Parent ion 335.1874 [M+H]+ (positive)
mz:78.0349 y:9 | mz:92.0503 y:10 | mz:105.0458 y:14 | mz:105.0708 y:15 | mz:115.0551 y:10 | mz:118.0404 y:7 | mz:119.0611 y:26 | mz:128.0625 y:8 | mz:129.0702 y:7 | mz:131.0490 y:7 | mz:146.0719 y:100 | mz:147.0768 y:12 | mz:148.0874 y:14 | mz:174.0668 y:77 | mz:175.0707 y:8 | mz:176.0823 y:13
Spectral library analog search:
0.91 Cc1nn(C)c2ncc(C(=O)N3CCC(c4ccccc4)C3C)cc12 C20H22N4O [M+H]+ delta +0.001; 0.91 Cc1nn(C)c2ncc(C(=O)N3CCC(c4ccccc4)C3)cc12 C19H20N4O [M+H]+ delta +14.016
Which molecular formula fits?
C20H22N4O
Fragment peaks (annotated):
176.0823 C9H10N3O+; 174.0668 C9H8N3O+; 148.0874 C8H10N3+; 146.0719 C8H8N3+; 105.0708 C8H9+
Structure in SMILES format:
Cc1ccccc1C1CCN(C(=O)c2cnc3c(c2)c(C)nn3C)C1
Instrument:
Bruker timsTOF Pro 2
Which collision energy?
60 eV
Collision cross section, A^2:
186.0
